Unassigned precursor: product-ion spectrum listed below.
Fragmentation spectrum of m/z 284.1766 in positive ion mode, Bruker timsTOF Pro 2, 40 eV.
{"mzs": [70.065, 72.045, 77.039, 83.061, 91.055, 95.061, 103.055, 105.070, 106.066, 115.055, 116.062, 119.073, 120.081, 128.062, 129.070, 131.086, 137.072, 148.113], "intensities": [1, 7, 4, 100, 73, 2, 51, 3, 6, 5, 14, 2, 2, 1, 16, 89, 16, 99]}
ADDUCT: [M+H]+
NEUTRAL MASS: 283.1685
PRECURSOR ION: C17H22N3O+
DIAGNOSTIC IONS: 77.039 = phenyl
FORMULA: C17H21N3O
SMILES: Cc1cnn(CCC(=O)NCC2(c3ccccc3)CC2)c1
NAME: 3-(4-methyl-1H-pyrazol-1-yl)-N-[(1-phenylcyclopropyl)methyl]propanamide
